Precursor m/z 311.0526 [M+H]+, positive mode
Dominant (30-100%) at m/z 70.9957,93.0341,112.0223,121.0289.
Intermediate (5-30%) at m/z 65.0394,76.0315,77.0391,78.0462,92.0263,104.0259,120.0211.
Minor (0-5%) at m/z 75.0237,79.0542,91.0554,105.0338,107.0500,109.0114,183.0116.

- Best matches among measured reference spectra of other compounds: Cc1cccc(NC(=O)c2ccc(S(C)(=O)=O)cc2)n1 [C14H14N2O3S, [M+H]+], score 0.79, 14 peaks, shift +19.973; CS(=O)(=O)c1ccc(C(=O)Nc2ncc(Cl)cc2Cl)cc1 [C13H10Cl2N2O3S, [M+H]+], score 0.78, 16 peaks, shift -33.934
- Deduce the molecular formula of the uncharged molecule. C13H14N2O3S2
- Molecular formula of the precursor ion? C13H15N2O3S2+
- Hallmark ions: 105.0338 = benzoyl; 77.0391 = phenyl
- SMILES: Cc1nc(CNC(=O)c2ccc(S(C)(=O)=O)cc2)cs1
- Structure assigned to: 4-methanesulfonyl-N-[(2-methyl-1,3-thiazol-4-yl)methyl]benzamide
- Which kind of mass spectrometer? Bruker timsTOF Pro 2
- Energy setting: 60 eV
- Collision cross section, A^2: 178.2
